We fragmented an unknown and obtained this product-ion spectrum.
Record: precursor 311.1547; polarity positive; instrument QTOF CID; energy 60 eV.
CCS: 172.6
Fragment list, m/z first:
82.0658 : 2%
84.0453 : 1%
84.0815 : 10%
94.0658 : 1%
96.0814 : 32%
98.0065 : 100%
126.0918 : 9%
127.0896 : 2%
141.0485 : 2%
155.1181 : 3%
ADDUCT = [M+H]+
FORMULA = C14H22N4O2S
GROUPS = amide; tertiary amine; piperidine; thiazole
SMILES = CC(=O)NC1CCCN(C(=O)CN(C)Cc2nccs2)C1
